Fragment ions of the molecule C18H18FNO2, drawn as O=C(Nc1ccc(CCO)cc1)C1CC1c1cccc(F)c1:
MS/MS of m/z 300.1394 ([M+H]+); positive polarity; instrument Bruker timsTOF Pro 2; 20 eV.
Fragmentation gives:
{120.081, 100%} C8H10N+, {300.139, 59%} C18H19FNO2+, {282.129, 36%} C18H17FNO+, {163.056, 24%} C10H8FO+, {164.066, 6%}, {135.061, 3%} C9H8F+, {121.065, 3%} C8H9O+
Ion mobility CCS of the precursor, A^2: 179.6
